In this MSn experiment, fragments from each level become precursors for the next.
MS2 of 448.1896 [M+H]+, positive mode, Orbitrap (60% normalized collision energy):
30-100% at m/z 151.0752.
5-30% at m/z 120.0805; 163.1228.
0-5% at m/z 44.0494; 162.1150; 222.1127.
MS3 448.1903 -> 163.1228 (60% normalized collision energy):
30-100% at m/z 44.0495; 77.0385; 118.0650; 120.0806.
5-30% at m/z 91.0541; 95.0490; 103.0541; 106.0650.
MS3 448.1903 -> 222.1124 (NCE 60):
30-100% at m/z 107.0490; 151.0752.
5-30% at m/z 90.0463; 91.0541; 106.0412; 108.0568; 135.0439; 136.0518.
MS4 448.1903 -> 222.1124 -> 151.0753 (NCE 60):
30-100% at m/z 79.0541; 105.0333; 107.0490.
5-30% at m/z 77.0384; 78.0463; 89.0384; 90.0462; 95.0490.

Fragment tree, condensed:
C22H30N3O5S+ -(C12H15NO5S)-> C10H15N2+
C22H30N3O5S+ -(C10H14N2O2S)-> C12H16NO3+ -(C3H5NO)-> C9H11O2+
{"formula": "C22H29N3O5S", "smiles": "COc1ccc(CC(=O)NCCS(=O)(=O)N2CCN(c3ccccc3)CC2)cc1OC"}
